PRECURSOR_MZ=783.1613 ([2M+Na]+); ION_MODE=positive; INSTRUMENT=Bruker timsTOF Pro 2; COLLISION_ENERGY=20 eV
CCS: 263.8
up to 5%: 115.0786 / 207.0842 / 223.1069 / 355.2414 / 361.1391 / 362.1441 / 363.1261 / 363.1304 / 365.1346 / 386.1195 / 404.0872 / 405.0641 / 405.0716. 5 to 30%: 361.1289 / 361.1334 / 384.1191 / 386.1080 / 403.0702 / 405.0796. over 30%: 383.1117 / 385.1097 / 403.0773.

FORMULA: C17H20N2O4S2
SMILES: O=S(=O)(NC1CCN(S(=O)(=O)c2ccccc2)CC1)c1ccccc1
NAME: N-[1-(benzenesulfonyl)piperidin-4-yl]benzenesulfonamide
